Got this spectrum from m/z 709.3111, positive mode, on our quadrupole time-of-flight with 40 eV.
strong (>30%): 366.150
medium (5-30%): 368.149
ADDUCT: [2M+Na]+
FORMULA: C20H25NO2S
